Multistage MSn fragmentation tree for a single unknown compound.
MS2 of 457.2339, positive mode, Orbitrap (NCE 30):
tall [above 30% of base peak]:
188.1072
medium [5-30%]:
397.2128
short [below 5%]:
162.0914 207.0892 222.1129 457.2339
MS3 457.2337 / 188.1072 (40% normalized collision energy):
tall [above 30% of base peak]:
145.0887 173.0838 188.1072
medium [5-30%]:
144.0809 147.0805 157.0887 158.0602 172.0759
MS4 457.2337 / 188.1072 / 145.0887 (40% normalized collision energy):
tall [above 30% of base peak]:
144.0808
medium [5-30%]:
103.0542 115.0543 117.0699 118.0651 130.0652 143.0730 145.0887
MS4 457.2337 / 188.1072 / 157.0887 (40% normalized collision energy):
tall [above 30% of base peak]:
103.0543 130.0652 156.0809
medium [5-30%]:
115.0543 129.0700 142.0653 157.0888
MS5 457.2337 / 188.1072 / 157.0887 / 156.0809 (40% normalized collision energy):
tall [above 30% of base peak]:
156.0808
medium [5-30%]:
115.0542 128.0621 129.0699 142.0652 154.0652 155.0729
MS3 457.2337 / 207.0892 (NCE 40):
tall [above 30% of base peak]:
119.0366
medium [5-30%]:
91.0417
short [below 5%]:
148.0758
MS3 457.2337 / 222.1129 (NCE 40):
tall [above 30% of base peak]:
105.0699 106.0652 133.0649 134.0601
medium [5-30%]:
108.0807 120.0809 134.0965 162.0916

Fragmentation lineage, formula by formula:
C25H33N2O6+, minus C13H19NO5 gives C12H14NO+, minus C2H3O gives C10H11N+
C25H33N2O6+, minus C13H19NO5 gives C12H14NO+, minus CH3O gives C11H11N+, minus H gives C11H10N+
C25H33N2O6+, minus C14H20NO3 gives C11H13NO3+
C25H33N2O6+, minus C13H17NO3 gives C12H16NO3+
Adduct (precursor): [M+H]+
What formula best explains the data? C25H32N2O6
What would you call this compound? Vindoline
Structure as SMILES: CCC12C=CCN3CCC4(c5ccc(OC)cc5N(C)C4C(O)(C(=O)OC)C1OC(C)=O)C32
